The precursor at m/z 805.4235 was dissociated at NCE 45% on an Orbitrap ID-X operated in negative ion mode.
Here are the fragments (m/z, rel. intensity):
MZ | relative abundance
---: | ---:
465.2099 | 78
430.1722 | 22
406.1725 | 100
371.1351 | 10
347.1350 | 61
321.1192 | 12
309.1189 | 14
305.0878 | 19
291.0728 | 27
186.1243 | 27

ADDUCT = [M-H]-
FRAGMENTS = 186.1243 C8H16N3O2-
FORMULA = C42H56F2N8O6
CLASS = Carboxylic acids and derivatives / Amino acids, peptides, and analogues
SMILES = CCC(NC(=O)C(C)NC)C(=O)N1CC(O)CC1Cc1c(-c2[nH]c3cc(F)ccc3c2CC2CC(O)CN2C(=O)C(CC)NC(=O)C(C)NC)[nH]c2cc(F)ccc12
NAME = Birinapant
